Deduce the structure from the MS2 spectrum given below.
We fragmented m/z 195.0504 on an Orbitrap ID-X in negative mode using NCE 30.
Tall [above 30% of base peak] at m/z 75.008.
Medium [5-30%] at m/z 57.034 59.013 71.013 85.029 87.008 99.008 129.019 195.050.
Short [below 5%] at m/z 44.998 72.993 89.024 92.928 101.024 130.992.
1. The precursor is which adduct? [M-H]-
2. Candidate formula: C6H12O7
3. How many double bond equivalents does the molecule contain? 1
4. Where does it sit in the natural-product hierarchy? Carbohydrates > Saccharides > Monosaccharides
5. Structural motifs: carboxylic acid, alcohol
6. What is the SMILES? O=C(O)C(O)C(O)C(O)C(O)CO
7. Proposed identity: gluconic acid
